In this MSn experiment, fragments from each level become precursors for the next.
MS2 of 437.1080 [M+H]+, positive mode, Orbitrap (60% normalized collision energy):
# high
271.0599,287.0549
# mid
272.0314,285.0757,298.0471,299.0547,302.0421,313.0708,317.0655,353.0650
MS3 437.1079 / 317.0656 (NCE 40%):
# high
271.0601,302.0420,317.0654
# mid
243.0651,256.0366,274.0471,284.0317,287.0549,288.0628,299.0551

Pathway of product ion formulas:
C20H21O11+, minus C4H8O4 gives C16H13O7+
1. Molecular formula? C20H20O11
2. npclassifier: Shikimates and Phenylpropanoids > Xanthones > Plant xanthones
3. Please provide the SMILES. COc1cc2c(=O)c3c(O)c(C4OC(CO)C(O)C(O)C4O)c(O)cc3oc2cc1O
4. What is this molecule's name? 7-O-Methylmangiferin
5. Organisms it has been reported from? Polygala sibirica, Polygala tenuifolia
